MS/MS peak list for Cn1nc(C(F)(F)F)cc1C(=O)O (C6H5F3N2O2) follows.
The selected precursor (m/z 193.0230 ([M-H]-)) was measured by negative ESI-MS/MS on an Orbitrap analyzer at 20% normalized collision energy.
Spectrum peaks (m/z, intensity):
strong (>30%): 79.0296 [C4H3N2-] 149.0325 [C5H4F3N2-]
medium (5-30%): 68.9952 [CF3-] 129.0264 [C5H3F2N2-] 193.0221 [C6H4F3N2O2-]
weak (<5%): 64.0062 [C3N2-]
